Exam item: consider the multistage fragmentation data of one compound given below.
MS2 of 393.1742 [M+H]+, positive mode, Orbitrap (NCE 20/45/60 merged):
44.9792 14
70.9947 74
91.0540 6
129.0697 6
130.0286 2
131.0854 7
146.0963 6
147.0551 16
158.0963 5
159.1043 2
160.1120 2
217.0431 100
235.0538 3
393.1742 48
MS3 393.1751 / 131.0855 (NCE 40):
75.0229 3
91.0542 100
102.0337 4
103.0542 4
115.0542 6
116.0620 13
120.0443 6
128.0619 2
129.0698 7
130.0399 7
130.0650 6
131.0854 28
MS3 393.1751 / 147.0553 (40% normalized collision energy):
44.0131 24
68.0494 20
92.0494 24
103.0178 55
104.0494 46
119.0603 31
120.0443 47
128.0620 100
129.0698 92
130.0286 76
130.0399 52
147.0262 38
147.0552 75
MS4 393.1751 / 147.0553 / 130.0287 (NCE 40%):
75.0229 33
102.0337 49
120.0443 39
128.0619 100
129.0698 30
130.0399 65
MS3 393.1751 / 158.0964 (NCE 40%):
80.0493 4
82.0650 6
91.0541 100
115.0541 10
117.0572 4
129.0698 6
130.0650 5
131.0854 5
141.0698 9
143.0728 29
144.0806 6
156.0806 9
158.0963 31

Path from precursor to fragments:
C22H25N4OS+, minus C12H14N4OS gives C10H11+
C22H25N4OS+, minus C11H13N3OS gives C11H12N+
formula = C22H24N4OS
smiles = C(N)(=O)c1ccc(-c2nc(CN3CC(CN)C(c4ccccc4)C3)cs2)cc1
